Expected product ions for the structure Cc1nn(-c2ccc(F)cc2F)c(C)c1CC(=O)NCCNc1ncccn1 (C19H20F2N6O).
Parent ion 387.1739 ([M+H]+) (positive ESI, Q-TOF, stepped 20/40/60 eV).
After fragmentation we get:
Mass,RA,assignment
96.0558,27,C4H6N3+
122.0717,312,C6H8N3+
133.0455,82,
134.0425,32,
139.0982,36,C6H11N4+
140.0501,24,
154.0468,99,
160.0564,46,
164.0314,20,
179.0527,45,
180.0627,140,
221.0893,999,C12H11F2N2+
249.0840,30,C13H11F2N2O+
292.1259,185,C15H16F2N3O+
369.1635,119,C19H19F2N6+
387.1744,713,C19H21F2N6O+
Ion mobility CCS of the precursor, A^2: 195.2
